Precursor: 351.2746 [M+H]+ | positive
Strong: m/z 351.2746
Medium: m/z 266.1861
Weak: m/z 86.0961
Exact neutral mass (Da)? 350.2682. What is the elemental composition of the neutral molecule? C19H34N4O2. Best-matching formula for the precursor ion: C19H35N4O2+. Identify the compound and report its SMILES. CN1C2CCC1CN(C(=O)C(=O)NCC(C)(C)N1CCCCC1)CC2. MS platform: Orbitrap ID-X. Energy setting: NCE 20.
